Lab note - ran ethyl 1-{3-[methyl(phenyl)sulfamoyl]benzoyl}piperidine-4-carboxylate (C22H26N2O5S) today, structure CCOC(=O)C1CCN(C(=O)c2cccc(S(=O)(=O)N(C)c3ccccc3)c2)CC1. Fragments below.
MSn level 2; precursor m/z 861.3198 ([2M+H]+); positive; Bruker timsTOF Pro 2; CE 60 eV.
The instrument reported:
m/z 106.0657:0.02 / 107.0735:0.20 / 168.9959:0.03 / 210.0920:0.13 / 274.0542:1.00
